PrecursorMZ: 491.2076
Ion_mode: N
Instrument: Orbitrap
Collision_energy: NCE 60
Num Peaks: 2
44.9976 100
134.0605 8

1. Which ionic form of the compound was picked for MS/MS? [M+HCOO]-
2. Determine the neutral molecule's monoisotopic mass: 446.2100
3. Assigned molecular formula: C21H30N6O3S
4. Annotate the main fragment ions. 134.0605 C8H8NO-
5. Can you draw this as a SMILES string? CC(C)n1cnc(S(=O)(=O)N2CCCC(C(=O)N3CCN(c4ccccn4)CC3)C2)c1
6. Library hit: 1-(1-{[1-(PROPAN-2-YL)-1H-IMIDAZOL-4-YL]SULFONYL}PIPERIDINE-3-CARBONYL)-4-(PYRIDIN-2-YL)PIPERAZINE
